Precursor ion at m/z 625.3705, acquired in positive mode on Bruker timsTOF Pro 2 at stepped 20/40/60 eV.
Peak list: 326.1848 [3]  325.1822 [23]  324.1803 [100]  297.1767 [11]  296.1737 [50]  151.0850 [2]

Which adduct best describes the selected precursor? [2M+Na]+
Theoretical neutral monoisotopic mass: 301.1903
Neutral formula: C16H23N5O
Precursor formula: C32H46N10NaO2+
Which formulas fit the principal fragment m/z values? 324.1803 C16H23N5NaO+
Present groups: amide, benzene ring
Write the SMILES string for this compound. Cc1cc(C)c(NC(=O)Cn2nnnc2C(C)(C)C)c(C)c1
